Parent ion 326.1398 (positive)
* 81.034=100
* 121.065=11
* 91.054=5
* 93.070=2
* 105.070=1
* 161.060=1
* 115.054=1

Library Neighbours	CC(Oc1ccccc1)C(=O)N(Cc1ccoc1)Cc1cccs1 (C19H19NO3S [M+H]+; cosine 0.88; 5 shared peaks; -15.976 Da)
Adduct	[M+H]+
Candidate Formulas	C19H19NO4 (+3.4 ppm), C11H24ClN5O2S (-4.3 ppm), C12H21F6NS (+8.1 ppm); 42 CHNOPSFCl formulas within 10 ppm
Formula	C19H19NO4
Fragments	121.065 C8H9O+, 91.054 C7H7+, 81.034 C5H5O+
Smiles	Cc1ccc(OCC(=O)N(Cc2ccco2)Cc2ccco2)cc1
Instrument	Bruker timsTOF Pro 2
Collision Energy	40 eV
Ccs	178.6
